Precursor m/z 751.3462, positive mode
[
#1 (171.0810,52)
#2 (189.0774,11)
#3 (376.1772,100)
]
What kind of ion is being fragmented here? [2M+H]+. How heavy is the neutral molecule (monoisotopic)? 375.1695. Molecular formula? C21H21N5O2. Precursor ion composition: C42H43N10O4+. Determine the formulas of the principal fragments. 376.1772 C21H22N5O2+; 189.0774 C9H9N4O+; 171.0810 C12H11O+. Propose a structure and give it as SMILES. COc1ccc2cc(CNC(=O)c3cn(C)nc3-c3cnn(C)c3)ccc2c1. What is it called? N-[(6-methoxynaphthalen-2-yl)methyl]-1,1'-dimethyl-1H,1'H-[3,4'-bipyrazole]-4-carboxamide. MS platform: Bruker timsTOF Pro 2. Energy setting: stepped 20/40/60 eV. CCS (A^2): 266.2.
